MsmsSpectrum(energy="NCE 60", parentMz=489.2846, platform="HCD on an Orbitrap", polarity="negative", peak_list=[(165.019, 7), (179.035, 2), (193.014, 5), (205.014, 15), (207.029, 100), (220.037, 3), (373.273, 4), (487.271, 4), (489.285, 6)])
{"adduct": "[M-H]-", "formula": "C28H42O7", "smiles": "CC(C)CC(c1c(O)c(C=O)c(O)c(C=O)c1O)C1CCC(C)(O)C2CC(C(C)(C)O)CCC12C", "name": "Macrocarpal J"}
